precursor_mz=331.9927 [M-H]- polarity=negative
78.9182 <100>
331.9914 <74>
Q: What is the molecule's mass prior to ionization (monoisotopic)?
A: 333.0001
Q: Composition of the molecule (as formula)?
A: C15H12BrNO3
Q: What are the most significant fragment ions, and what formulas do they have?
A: 78.9182 Br-
Q: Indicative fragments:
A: 78.9182 = bromide
Q: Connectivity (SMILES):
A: O=C(NCc1ccc2c(c1)OCO2)c1cccc(Br)c1
Q: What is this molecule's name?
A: N-(1,3-benzodioxol-5-ylmethyl)-3-bromobenzamide
Q: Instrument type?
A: Orbitrap ID-X
Q: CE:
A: NCE 20/30/60 merged
